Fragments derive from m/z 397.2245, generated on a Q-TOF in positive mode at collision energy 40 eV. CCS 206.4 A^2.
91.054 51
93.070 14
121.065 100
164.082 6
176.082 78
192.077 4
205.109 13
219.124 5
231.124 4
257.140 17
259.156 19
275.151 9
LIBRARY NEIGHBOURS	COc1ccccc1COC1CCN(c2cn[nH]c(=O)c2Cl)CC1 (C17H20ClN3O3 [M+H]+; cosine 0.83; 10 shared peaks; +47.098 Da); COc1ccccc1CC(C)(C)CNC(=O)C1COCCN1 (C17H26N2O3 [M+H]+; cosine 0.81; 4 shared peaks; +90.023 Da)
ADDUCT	[M+H]+
CANDIDATE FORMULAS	C19H29FN4O4 (-0.2 ppm), C22H28N4O3 (+2.7 ppm), C20H25FN8 (-3.5 ppm), C19H34F2O4S (+6.7 ppm); 63 CHNOPSFCl formulas within 10 ppm
FORMULA	C22H28N4O3
FRAGMENTS	176.082 C9H10N3O+, 121.065 C8H9O+, 91.054 C7H7+
DIAGNOSTIC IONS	91.054 = benzyl/tropylium
SMILES	COc1ccccc1COC1CCN(Cc2nc(N)c3c(C)c(C)oc3n2)CC1
